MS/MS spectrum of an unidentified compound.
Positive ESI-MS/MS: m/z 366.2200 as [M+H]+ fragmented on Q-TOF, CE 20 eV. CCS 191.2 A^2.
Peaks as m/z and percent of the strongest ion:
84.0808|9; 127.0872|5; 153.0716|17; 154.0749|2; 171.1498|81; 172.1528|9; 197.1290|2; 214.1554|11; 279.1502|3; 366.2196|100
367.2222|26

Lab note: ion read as [M+H]+, so M = 366.2200 - 1.0073 = 365.2127 Da.
Mass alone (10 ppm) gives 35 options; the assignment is C19H28FN3O3, error +3.4 ppm, RDBE 7.
The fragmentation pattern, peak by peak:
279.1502 C15H20FN2O2+, loss of morpholine (C4H9NO)
214.1554 C10H20N3O2+, loss of C9H9FO
171.1498 C9H19N2O+, loss of C10H10FNO2
153.0716 C9H10FO+, loss of C10H19N3O2
127.0872 C6H11N2O+, loss of C13H18FNO2
84.0808 C5H10N+, loss of C14H19FN2O3
Spectrum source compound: COc1ccc(C(C)NC(=O)N2CCCC2CN2CCOCC2)cc1F, C19H28FN3O3.
